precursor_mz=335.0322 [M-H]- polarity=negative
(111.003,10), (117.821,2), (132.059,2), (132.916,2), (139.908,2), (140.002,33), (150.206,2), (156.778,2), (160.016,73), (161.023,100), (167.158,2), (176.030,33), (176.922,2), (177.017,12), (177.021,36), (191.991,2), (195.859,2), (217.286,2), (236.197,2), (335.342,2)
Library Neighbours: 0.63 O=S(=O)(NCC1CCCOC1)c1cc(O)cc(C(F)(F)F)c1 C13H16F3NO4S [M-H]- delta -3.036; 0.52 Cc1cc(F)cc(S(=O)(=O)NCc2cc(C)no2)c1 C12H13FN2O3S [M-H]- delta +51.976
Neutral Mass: 336.0392
Formula: C12H11F3N2O4S
Fragments: 161.023 C7H4F3O-
Smiles: Cc1noc(C)c1NS(=O)(=O)c1cc(O)cc(C(F)(F)F)c1
Instrument: Bruker timsTOF Pro 2
Collision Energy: 60 eV
Ccs: 168.8
